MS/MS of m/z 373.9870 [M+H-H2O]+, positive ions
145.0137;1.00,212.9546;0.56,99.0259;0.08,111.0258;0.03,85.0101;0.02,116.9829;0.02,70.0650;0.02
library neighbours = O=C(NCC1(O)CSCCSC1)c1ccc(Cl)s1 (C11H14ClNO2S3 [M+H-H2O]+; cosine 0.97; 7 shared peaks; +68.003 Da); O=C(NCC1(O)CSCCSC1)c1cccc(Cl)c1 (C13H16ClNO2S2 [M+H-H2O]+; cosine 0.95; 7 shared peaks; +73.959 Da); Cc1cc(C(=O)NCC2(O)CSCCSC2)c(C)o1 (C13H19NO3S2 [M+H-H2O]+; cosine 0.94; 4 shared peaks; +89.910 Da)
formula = C14H18BrNO3S2
precursor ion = C14H17BrNO2S2+
smiles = COc1ccc(Br)c(C(=O)NCC2(O)CSCCSC2)c1
instrument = Orbitrap ID-X
collision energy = NCE 30%
